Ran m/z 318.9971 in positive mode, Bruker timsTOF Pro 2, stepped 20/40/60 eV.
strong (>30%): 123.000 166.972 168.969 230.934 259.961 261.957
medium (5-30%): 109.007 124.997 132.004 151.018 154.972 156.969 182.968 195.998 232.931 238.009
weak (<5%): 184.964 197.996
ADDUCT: [M+H]+
CANDIDATE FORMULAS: C11H11ClN2O3S2 (-0.4 ppm), C16H5ClF2O3 (+0.9 ppm), C11H3ClN6O4 (-1.9 ppm), C10H3FN8S2 (-2.5 ppm), C11H14Cl2F2S2 (+5.1 ppm); 95 CHNOPSFCl formulas within 10 ppm
FORMULA: C11H11ClN2O3S2
PRECURSOR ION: C11H12ClN2O3S2+
SMILES: NC(=O)CCNS(=O)(=O)c1cc2cc(Cl)ccc2s1
NAME: 3-(5-chloro-1-benzothiophene-2-sulfonamido)propanamide
